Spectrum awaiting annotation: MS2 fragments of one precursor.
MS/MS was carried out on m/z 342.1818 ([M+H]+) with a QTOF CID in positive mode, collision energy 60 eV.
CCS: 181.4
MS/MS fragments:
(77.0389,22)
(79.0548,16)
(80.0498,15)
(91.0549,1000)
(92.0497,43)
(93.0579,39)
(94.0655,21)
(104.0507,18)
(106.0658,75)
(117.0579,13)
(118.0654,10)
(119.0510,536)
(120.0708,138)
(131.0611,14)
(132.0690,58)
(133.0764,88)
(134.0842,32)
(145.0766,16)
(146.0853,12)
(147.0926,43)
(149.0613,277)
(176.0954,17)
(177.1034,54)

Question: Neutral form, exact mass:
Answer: 341.1739
Question: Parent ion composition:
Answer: C19H24N3O3+
Question: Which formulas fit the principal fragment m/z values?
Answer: 177.1034 C10H13N2O+, 149.0613 C9H9O2+, 133.0764 C8H9N2+, 132.0690 C8H8N2+, 120.0708 C7H8N2+, 119.0510 C8H7O+, 106.0658 C7H8N+, 91.0549 C7H7+
Question: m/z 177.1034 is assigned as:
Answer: C10H13N2O+
Question: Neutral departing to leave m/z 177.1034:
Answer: C9H11NO2
Question: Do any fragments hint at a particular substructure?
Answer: 91.0549 = benzyl/tropylium
Question: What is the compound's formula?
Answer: C19H23N3O3
Question: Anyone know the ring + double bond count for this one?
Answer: 10
Question: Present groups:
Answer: amide, methoxy, aniline nitrogen, benzene ring, pyridine, morpholine
Question: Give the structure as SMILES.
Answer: COCc1ccccc1C(=O)NCc1cccc(N2CCOCC2)n1
